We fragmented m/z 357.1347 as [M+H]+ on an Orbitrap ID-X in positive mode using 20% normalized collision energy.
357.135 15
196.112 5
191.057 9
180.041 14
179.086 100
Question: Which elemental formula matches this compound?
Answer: C21H16N4O2
Question: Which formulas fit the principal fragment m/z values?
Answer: 196.112 C14H14N+; 191.057 C8H7N4O2+; 179.086 C14H11+
Question: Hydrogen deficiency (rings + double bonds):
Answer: 16
Question: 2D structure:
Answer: c12nc(C(=O)N3Cc4ccccc4-c4ccccc4C3)ccc1[nH]c(=O)[nH]2
